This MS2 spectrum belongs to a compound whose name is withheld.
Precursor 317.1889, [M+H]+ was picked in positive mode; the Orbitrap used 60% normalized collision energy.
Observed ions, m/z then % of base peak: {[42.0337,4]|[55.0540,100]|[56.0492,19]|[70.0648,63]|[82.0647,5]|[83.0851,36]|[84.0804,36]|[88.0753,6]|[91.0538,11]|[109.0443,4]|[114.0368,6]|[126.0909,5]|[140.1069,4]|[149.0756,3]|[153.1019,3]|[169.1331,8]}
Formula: C15H28N2O3S
Smiles: O=S(=O)(C1CCCCC1)N1CCC(N2CCOCC2)CC1
